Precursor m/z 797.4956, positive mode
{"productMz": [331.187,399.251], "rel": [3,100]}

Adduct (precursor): [2M+H]+. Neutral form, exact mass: 398.2430. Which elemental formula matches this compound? C21H30N6O2. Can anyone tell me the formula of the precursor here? C42H61N12O4+. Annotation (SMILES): Cc1c(NC(=O)c2cnn(CC(=O)NC3CCCCC3)c2)cnn1C1CCCC1. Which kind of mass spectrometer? Bruker timsTOF Pro 2. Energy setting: 40 eV. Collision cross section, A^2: 290.8.
